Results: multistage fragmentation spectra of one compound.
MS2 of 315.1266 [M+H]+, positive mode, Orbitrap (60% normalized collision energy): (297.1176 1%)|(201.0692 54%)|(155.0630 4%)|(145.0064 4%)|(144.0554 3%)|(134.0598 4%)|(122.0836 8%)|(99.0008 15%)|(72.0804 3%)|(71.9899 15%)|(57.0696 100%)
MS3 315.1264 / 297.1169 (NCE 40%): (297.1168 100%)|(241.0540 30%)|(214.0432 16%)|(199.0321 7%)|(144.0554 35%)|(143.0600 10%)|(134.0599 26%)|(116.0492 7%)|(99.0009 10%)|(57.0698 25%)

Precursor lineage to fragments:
C16H19N4OS+, minus H2O gives C16H17N4S+
Formula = C16H18N4OS
Smiles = CC(C)CNc1nc(C(=O)Nc2cccc3[nH]ccc23)cs1
